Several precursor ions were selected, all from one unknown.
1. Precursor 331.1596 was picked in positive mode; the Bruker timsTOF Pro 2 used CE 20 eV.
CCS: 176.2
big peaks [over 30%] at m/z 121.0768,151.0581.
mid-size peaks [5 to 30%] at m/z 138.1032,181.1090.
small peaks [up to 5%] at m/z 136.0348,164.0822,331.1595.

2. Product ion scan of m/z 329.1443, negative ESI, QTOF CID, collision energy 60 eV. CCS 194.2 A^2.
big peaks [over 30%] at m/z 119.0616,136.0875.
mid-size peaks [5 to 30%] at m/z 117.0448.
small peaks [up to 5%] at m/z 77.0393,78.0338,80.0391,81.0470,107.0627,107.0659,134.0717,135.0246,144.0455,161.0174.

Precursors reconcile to 330.1523 from 331.1596 as [M+H]+; 330.1516 from 329.1443 as [M-H]-.
- Give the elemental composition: C17H22N4OS
- Annotated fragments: from the [M+H]+ precursor, 181.1090 C8H13N4O+, 151.0581 C9H11S+, 138.1032 C7H12N3+, 136.0348 C8H8S+, 121.0768 C7H9N2+
- What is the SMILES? c1ccc(SC)c(C(C)NC(=O)NC2CCCc3cn[nH]c32)c1
